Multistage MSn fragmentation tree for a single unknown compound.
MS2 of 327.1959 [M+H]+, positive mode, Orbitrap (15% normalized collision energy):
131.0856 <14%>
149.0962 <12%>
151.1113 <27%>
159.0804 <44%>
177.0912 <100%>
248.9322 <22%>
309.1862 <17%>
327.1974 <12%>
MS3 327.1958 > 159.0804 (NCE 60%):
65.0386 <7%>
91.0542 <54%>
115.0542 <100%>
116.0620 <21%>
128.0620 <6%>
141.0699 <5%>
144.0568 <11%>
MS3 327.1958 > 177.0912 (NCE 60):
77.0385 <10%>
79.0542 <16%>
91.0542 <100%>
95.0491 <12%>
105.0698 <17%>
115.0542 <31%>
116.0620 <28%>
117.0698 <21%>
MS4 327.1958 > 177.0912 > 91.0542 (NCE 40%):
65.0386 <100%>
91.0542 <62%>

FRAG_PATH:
C21H27O3+ -(C10H16O2)-> C11H11O+
C21H27O3+ -(C10H14O)-> C11H13O2+ -(C4H6O2)-> C7H7+
FORMULA: C21H26O3
CLASS: Prenol lipids / Retinoids
SMILES: COc1cc(C)c(C=CC(C)=CC=CC(C)=CC(=O)O)c(C)c1C
NAME: Acitretin
